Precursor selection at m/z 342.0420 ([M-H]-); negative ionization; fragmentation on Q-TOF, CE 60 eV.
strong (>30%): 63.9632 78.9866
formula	C15H12F3NO3S
rdbe	9
smiles	CS(=O)(=O)Cc1ccc(NC(=O)c2cccc(F)c2F)cc1F
